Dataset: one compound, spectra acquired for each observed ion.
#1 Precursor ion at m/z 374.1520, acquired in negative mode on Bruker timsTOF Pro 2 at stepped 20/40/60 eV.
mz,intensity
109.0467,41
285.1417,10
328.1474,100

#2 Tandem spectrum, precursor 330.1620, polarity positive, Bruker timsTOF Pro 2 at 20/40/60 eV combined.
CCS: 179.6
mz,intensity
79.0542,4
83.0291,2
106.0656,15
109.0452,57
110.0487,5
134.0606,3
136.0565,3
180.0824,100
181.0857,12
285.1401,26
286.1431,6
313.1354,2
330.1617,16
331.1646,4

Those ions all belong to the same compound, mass 329.1538 from 374.1520 as [M+HCOO]-, 329.1547 from 330.1620 as [M+H]+.
Question: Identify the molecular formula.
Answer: C18H20FN3O2
Question: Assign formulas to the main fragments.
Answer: from the [M+H]+ precursor, 285.1401 C17H18FN2O+; 180.0824 C10H11FNO+; 109.0452 C7H6F+; 106.0656 C7H8N+; 79.0542 C6H7+
Question: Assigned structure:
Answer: NC(=O)C(NCCNC(=O)Cc1cccc(F)c1)c1ccccc1
